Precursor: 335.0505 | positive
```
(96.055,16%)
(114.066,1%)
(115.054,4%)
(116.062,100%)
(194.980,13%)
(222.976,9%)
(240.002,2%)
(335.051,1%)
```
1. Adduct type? [M+H]+
2. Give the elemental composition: C14H15BrN4O
3. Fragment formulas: 222.976 C10H8BrO+, 194.980 C9H8Br+, 116.062 C9H8+, 115.054 C9H7+, 96.055 C4H6N3+
4. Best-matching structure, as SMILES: CC(NC(=O)C1(c2cccc(Br)c2)CC1)c1ncn[nH]1
5. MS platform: Orbitrap ID-X
6. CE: NCE 30%
